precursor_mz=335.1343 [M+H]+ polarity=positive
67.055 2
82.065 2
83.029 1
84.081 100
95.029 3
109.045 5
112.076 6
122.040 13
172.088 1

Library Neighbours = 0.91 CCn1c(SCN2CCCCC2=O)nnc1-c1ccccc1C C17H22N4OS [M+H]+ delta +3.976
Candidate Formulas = C16H19FN4OS (+2.0 ppm), C11H22N6O2S2 (+7.4 ppm), C9H24FN4O4PS (+9.1 ppm); 62 CHNOPSFCl formulas within 10 ppm
Formula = C16H19FN4OS
Fragments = 112.076 C6H10NO+; 109.045 C7H6F+; 84.081 C5H10N+
Smiles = CCn1c(SCN2CCCCC2=O)nnc1-c1ccc(F)cc1
Instrument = Bruker timsTOF Pro 2
Collision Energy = 60 eV
Ccs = 175.9
